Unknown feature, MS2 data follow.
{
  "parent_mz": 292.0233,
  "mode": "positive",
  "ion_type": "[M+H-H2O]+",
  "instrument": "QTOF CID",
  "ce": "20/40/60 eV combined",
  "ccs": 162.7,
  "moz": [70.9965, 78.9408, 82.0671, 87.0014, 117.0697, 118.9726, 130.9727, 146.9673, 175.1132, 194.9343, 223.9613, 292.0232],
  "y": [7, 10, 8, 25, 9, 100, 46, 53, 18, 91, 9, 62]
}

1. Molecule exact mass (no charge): 309.0260
2. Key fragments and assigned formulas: 223.9613 C6H7ClNO2S2+, 194.9343 C5H4ClO2S2+, 130.9727 C5H4ClS+, 118.9726 C4H4ClS+, 82.0671 C5H8N+
3. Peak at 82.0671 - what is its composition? C5H8N+
4. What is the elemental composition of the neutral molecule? C11H16ClNO3S2
5. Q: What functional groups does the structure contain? alcohol, sulfonamide, piperidine, thiophene, aryl chloride
6. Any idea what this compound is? 1-[(5-chloro-4-methylthiophen-2-yl)sulfonyl]-3-methylpiperidin-3-ol
7. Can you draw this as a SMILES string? Cc1cc(S(=O)(=O)N2CCCC(C)(O)C2)sc1Cl
